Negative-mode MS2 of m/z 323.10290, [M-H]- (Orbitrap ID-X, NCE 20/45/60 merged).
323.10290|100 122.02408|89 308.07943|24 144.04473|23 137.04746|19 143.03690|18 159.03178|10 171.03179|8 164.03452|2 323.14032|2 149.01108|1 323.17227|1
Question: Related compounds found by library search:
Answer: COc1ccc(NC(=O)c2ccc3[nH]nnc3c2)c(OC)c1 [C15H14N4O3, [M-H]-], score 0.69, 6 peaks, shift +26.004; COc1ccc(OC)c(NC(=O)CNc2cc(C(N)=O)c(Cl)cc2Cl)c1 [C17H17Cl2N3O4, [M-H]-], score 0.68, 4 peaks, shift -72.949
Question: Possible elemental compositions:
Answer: C16H18F2N2OS (-1.9 ppm), C11H18F6N2S (+2.1 ppm), C18H16N2O4 (-2.6 ppm), C18H19ClF2O (+2.9 ppm); 32 CHNOPSFCl formulas within 5 ppm
Question: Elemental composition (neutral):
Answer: C18H16N2O4
Question: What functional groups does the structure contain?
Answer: amide, methoxy, benzene ring, pyridine
Question: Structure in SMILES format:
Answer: COc1ccc(NC(=O)c2c[nH]c3ccccc3c2=O)c(OC)c1
